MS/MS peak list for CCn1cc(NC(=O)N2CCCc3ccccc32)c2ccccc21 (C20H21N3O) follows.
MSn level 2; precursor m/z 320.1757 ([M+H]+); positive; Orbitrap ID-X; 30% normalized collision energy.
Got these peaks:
intense (over 30%)	134.0962
moderate (5 to 30%)	106.0649, 160.0756, 187.0864
faint (up to 5%)	132.0442, 159.0915
